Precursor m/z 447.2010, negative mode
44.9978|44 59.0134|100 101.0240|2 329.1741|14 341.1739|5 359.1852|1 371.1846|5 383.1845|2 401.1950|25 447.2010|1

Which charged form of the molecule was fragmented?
[M+HCOO]-
Formula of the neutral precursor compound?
C23H30O6
NEUTRAL_LOSSES:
CH2O2 (formic acid from the adduct) to 401.1950
Ontology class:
Steroids and steroid derivatives / Pregnane steroids
Canonical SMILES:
CC(=O)OCC(=O)C1(O)CCC2C3CCC4=CC(=O)C=CC4(C)C3C(O)CC21C
Which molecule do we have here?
prednisolone acetate
Anyone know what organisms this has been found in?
Rehmannia glutinosa
Instrument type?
Orbitrap ID-X
CE:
20% (normalized)
